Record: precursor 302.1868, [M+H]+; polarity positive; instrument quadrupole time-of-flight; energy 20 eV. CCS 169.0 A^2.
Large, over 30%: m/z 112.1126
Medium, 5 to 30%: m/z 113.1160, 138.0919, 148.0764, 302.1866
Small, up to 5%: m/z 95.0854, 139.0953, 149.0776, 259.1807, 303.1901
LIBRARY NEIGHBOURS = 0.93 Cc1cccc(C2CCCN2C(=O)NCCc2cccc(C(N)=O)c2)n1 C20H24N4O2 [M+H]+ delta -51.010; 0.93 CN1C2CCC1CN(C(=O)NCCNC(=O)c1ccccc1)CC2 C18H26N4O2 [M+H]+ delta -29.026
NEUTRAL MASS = 301.1790
FORMULA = C17H23N3O2
RDBE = 8
SMILES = C=CC1CCN(C(=O)NCc2cccc(NC(C)=O)c2)CC1
NAME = N-[(3-acetamidophenyl)methyl]-4-ethenylpiperidine-1-carboxamide
